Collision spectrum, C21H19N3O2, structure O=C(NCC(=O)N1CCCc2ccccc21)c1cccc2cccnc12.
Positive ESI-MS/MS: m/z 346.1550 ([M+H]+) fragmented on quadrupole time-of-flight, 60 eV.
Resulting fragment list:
strong (>30%): 128.050 [C9H6N+] 156.045 [C10H6NO+]
medium (5-30%): 77.039 [C6H5+] 101.039 [C8H5+] 121.065
weak (<5%): 91.054 [C7H7+] 93.070 [C7H9+] 103.054 [C8H7+]
Collision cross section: 186.2
